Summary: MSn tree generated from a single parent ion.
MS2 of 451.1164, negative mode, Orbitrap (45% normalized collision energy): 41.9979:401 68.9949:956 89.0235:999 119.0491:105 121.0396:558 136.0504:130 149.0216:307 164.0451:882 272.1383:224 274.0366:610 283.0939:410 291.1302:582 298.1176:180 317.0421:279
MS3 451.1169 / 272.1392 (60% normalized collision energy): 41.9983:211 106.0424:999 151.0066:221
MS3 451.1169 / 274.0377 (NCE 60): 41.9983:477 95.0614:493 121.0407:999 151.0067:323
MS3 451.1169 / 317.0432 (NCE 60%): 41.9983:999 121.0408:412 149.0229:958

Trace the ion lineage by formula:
C23H20ClN4O4-, minus C10H11NO2 gives C13H9ClN3O2-
C23H20ClN4O4-, minus C9H10O gives C14H10ClN4O3-
1. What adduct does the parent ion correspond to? [M-H]-
2. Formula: C23H21ClN4O4
3. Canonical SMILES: COc1ccccc1CCNC(=O)c1cn(C)c2c(=O)n(-c3ccc(Cl)cc3)c(=O)[nH]c12
